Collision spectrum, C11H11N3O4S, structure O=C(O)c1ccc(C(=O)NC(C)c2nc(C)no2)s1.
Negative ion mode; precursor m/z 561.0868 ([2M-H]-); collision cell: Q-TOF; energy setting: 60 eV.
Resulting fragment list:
Ion m/z	intensity	Ion
82.9959	8	C4H3S-
111.0197	15
118.0297	8
126.0004	18	C5H4NOS-
152.0167	31	C7H6NOS-
179.0283	11
195.0221	9
236.0500	100	C10H10N3O2S-
